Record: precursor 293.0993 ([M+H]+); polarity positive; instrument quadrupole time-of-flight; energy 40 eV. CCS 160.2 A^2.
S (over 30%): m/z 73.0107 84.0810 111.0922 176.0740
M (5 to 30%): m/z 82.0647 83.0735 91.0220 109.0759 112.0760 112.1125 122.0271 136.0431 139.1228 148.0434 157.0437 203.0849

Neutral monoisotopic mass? 292.0915
Which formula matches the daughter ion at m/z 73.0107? C3H5S+
Based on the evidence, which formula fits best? C11H20N2O3S2
How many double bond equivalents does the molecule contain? 3
What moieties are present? amide; sulfonamide; thioether; piperidine
Give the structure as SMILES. C(=O)(NC1CSC1)C1CCCN(S(=O)(=O)CC)C1
Exam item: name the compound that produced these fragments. 1-(ethanesulfonyl)-N-(thietan-3-yl)piperidine-3-carboxamide
